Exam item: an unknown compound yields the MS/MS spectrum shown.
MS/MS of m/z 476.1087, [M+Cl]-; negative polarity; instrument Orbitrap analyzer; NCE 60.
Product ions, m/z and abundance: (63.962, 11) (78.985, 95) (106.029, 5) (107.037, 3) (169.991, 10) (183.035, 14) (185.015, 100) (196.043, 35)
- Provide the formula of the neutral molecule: C19H27N3O5S2
- Elucidated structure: CN(CCOc1ccc(NS(C)(=O)=O)cc1)CCc1ccc(NS(C)(=O)=O)cc1
- What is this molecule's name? Dofetilide
